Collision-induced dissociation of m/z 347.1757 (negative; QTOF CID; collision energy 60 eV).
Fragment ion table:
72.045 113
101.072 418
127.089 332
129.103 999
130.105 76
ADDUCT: [M-H]-
CANDIDATE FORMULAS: C14H28N4O4S (-0.4 ppm), C14H26ClFN6O (-3.1 ppm), C9H26ClFN8O3 (+8.4 ppm); 39 CHNOPSFCl formulas within 10 ppm
FORMULA: C14H28N4O4S
FRAGMENTS: 129.103 C6H13N2O-, 127.089 C6H11N2O-, 101.072 C4H9N2O-, 72.045 C3H6NO-
SMILES: O=S(C)(=O)N1CCC(CNC(=O)N(CC)CC(=O)NCC)CC1
